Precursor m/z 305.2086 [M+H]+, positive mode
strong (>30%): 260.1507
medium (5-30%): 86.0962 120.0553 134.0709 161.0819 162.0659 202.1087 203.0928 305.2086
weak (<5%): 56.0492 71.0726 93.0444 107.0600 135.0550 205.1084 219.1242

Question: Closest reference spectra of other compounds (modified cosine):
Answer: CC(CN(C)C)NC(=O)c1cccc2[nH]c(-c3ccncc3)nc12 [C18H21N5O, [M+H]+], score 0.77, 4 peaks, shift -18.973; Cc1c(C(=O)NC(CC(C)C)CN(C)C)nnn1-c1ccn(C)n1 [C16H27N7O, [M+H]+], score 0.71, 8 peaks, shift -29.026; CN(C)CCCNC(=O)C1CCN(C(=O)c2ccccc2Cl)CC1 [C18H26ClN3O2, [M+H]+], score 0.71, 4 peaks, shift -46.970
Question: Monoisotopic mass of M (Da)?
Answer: 304.2012
Question: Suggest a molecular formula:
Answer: C15H24N6O
Question: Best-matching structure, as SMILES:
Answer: Cc1nn(C)c(-n2ccnc2C)c1C(=O)NC(C)CN(C)C
Question: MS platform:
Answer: Orbitrap ID-X
Question: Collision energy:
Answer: NCE 20/30/60 merged
